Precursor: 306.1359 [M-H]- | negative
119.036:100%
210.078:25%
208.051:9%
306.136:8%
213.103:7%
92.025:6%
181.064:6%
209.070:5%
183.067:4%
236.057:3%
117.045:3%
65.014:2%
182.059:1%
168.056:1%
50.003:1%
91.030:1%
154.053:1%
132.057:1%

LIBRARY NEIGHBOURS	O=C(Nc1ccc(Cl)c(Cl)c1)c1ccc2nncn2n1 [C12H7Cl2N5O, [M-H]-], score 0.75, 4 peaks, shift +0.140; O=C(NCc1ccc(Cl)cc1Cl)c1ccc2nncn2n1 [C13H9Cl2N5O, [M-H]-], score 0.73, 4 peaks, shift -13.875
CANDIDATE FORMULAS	C9H18F5N5O (+0.1 ppm), C17H17N5O (-0.4 ppm), C11H22ClF4N3 (-2.2 ppm), C14H26FNOS2 (-2.6 ppm), C14H23F2NO2S (+4.6 ppm); 12 CHNOPSFCl formulas within 5 ppm
FORMULA	C17H17N5O
RDBE	12
GROUPS	amide; benzene ring
SMILES	O=C(Nc1cccc(-c2ccc3nncn3n2)c1)C1CCCC1
INSTRUMENT	Orbitrap ID-X
COLLISION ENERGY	NCE 60%
